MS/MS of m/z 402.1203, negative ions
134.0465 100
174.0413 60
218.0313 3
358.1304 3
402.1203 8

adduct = [M-H]-
formula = C21H17N5O4
precursor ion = C21H16N5O4-
fragments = 174.0413 C7H4N5O-
smiles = O=C(O)Cn1cnc2c(NC(=O)OC(c3ccccc3)c3ccccc3)ncnc21
instrument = Orbitrap ID-X
collision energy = NCE 20
